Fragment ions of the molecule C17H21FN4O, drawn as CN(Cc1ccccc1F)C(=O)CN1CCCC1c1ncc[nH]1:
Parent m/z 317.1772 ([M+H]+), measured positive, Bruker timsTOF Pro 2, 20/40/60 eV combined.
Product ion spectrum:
249.140 <1.00> 82.065 <0.70> 109.046 <0.24> 150.103 <0.14> 317.177 <0.14> 140.088 <0.07> 178.098 <0.07> 121.077 <0.06>
